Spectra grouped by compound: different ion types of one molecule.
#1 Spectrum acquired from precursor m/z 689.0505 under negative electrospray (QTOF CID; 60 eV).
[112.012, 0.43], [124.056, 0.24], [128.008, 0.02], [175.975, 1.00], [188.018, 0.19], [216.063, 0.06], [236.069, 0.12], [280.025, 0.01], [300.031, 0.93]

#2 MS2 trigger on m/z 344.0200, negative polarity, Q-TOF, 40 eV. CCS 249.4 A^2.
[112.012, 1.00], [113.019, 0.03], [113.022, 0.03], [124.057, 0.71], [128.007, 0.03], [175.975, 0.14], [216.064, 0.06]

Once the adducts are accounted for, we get 345.0289 from 689.0505 as [2M-H]-; 345.0273 from 344.0200 as [M-H]-.
FORMULA	C14H10F3NO4S
FRAGMENTS	from the [2M-H]- precursor, 188.018 C7H7FNO2S-; 175.975 C6H2F2O2S-; 124.056 C7H7FN-
SMILES	CN(c1ccc(F)cc1)S(=O)(=O)c1cc(C(=O)O)c(F)cc1F
NAME	2,4-difluoro-5-[(4-fluorophenyl)(methyl)sulfamoyl]benzoic acid
